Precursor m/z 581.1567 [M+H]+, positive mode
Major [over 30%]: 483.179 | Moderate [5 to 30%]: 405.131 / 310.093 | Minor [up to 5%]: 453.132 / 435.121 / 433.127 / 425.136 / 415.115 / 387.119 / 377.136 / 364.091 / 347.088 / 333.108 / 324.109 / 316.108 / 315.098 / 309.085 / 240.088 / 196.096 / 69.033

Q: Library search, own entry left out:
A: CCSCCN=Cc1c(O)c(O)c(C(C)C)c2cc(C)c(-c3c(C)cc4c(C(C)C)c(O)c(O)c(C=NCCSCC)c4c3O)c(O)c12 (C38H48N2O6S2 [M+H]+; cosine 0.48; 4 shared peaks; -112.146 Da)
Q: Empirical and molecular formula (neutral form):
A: C23H26FN6O9P
Q: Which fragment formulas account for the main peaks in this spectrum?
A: 483.179 C23H24FN6O5+, 240.088 C12H10N5O+
Q: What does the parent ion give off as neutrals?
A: H3O4P (phosphoric acid) to 483.179
Q: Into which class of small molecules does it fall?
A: Benzenoids > Benzene and substituted derivatives > Aniline and substituted anilines
Q: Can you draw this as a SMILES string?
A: O(CN1C(=O)C(C)(C)Oc2ccc(Nc3nc(Nc4cc(OC)c(OC)c(OC)c4)ncc3F)nc21)P(=O)(O)O
Q: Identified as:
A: Fostamatinib
Q: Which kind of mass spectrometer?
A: Orbitrap ID-X
Q: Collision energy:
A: stepped or merged NCE 15/20/60
